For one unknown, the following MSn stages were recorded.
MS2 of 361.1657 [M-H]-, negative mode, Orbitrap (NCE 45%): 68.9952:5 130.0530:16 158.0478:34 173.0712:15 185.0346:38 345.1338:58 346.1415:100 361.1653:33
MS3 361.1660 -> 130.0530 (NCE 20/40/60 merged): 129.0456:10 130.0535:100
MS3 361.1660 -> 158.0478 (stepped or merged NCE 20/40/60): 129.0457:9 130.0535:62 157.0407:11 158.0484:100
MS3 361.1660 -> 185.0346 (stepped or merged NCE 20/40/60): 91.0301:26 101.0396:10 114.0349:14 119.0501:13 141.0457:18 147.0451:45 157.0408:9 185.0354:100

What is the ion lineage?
C21H21N4O2- -(C13H15N2O2)-> C8H6N2-
C21H21N4O2- -(C12H15N2O)-> C9H6N2O-
C21H21N4O2- -(C11H16N2)-> C10H5N2O2-
Which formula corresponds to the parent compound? C21H22N4O2. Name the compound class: Azoles / Pyrazoles. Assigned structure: COc1cc(-c2cn[nH]c2)ccc1C(=O)Nc1ccc2c(c1)CCNCC2. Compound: Melk-ti.
